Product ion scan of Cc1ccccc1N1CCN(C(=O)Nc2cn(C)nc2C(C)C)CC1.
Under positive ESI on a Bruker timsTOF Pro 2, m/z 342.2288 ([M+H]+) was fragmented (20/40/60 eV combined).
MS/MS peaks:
HIGH, over 30%: m/z 124.0509 [C5H6N3O+],166.0983 [C8H12N3O+],177.1391 [C11H17N2+]
MID, 5 to 30%: m/z 119.0731 [C8H9N+],134.0971 [C9H12N+]
LOW, up to 5%: m/z 81.0447 [C4H5N2+],91.0544 [C7H7+],96.0560 [C4H6N3+],118.0655 [C8H8N+],132.0811 [C9H10N+],203.1184 [C12H15N2O+],342.2292 [C19H28N5O+]
